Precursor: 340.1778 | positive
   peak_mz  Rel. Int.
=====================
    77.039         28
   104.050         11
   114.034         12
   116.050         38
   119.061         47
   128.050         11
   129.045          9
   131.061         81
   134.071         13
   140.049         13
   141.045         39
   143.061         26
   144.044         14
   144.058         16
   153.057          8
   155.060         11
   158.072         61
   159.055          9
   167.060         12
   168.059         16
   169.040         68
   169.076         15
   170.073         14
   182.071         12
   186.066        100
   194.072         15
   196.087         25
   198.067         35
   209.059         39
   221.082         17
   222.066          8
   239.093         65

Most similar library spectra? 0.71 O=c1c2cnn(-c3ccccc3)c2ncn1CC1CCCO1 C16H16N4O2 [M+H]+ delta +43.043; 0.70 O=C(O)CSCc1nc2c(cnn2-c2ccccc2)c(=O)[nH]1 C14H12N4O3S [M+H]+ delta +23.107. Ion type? [M+H]+. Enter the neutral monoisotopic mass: 339.1695. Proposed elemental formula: C18H21N5O2. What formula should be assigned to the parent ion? C18H22N5O2+. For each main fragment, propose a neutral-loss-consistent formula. 239.093 C13H11N4O+; 222.066 C13H8N3O+; 221.082 C13H9N4+; 77.039 C6H5+. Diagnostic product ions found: 77.039 = phenyl. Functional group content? amide, benzene ring, pyrazole, pyrimidine. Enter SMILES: CC(C)CNC(=O)CCc1nc2c(cnn2-c2ccccc2)c(=O)[nH]1. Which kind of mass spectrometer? Bruker timsTOF Pro 2. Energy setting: 60 eV. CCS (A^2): 181.6.
